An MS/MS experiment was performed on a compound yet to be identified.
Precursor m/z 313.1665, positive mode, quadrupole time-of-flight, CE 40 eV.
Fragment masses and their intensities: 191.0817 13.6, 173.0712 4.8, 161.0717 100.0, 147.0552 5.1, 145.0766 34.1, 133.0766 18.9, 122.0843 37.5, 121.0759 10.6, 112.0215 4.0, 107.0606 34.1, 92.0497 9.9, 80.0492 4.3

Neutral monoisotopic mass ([M+H]+): 313.1665 - 1.0073 = 312.1592 Da
Of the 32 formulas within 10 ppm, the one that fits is C17H20N4O2 (+1.9 ppm, RDBE 10).
Candidate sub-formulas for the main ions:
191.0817 C10H11N2O2+, loss of C7H10N2
161.0717 C9H9N2O+, loss of C8H12N2O
147.0552 C8H7N2O+, loss of C9H14N2O
145.0766 C9H9N2+, loss of C8H12N2O2
133.0766 C8H9N2+, loss of C9H12N2O2
122.0843 C7H10N2+, loss of C10H11N2O2
121.0759 C7H9N2+, loss of C10H12N2O2
107.0606 C6H7N2+, loss of C11H14N2O2
92.0497 C6H6N+, loss of C11H15N3O2
Cleavage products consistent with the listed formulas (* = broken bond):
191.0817 *C(=O)c1cccnc1N1CCOCC1
161.0717 *c1cccnc1N1CCOCC1
147.0552 *C(=O)N(C)Cc1ccncc1
122.0843 *N(C)Cc1ccncc1
The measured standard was N-methyl-2-(morpholin-4-yl)-N-[(pyridin-4-yl)methyl]pyridine-3-carboxamide (C17H20N4O2), SMILES CN(Cc1ccncc1)C(=O)c1cccnc1N1CCOCC1.
